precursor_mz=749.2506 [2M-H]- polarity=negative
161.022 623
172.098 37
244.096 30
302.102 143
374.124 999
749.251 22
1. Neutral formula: C17H20F3NO5
2. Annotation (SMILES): O=C(O)CCN(C(=O)COc1cccc(C(F)(F)F)c1)C1CCOCC1
3. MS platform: Bruker timsTOF Pro 2
4. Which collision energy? stepped 20/40/60 eV
5. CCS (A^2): 264.2
